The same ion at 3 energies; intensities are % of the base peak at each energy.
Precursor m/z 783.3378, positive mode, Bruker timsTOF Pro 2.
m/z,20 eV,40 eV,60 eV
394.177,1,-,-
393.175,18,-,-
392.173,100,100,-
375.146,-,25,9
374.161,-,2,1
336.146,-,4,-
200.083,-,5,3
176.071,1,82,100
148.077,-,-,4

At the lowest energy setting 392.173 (C21H22N5O3+) is the base peak; at the highest, 176.071 (C10H10NO2+) is.
adduct	[2M+H]+
fragments	392.173 C21H22N5O3+, 375.146 C21H19N4O3+, 176.071 C10H10NO2+
formula	C21H21N5O3
name	4-(4-methyl-1H-pyrazol-1-yl)-3-(3-propanamidobenzamido)benzamide
smiles	c1cc(-n2cc(C)cn2)c(NC(=O)c2cccc(NC(=O)CC)c2)cc1C(N)=O
